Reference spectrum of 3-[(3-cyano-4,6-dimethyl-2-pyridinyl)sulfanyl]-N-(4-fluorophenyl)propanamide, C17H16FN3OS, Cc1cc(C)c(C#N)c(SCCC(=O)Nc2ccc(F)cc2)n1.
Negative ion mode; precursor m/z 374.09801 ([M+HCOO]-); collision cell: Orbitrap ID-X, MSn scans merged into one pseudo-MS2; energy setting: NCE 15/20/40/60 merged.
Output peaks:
44.99766 [2]
57.97558 [38]
64.01921 [2]
65.01447 [2]
89.01455 [3]
105.04589 [3]
129.04591 [13] [C8H5N2-]
163.03339 [100] [C8H7N2S-]
328.09176 [3] [C17H15FN3OS-]
